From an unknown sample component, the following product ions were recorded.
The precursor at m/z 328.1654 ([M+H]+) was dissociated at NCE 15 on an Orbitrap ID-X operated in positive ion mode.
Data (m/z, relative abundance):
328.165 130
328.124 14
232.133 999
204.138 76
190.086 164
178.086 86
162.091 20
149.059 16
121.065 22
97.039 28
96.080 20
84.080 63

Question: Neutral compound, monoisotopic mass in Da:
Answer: 327.1583
Question: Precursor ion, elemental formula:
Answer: C18H22N3O3+
Question: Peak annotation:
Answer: 232.133 C14H18NO2+, 204.138 C13H18NO+, 190.086 C11H12NO2+, 178.086 C10H12NO2+, 84.080 C5H10N+
Question: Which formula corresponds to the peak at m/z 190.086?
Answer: C11H12NO2+
Question: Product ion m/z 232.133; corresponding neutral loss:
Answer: C4H4N2O
Question: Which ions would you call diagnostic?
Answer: 84.080 = tetrahydropyridinium (piperidine type)
Question: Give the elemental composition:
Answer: C18H21N3O3
Question: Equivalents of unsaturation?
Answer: 10
Question: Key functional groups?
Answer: amide, benzene ring, piperidine
Question: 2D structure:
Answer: Cc1cccc(OCC(=O)N2CCC(Oc3cnccn3)CC2)c1
